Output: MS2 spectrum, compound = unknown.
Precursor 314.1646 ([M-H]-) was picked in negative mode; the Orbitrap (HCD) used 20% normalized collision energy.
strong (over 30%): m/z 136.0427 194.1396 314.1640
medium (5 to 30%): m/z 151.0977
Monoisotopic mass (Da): 315.1729
Precursor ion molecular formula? C13H24N5O2S-
Main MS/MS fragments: 194.1396 C9H16N5-, 151.0977 C7H11N4-, 136.0427 C4H10NO2S-
Give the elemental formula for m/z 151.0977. C7H11N4-
If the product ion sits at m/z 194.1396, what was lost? C4H8O2S
What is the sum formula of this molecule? C13H25N5O2S
DBE: 4
Functional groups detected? sulfonamide, pyrimidine
Q: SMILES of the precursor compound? CCCCS(=O)(=O)NCCNc1cc(NCC)nc(C)n1
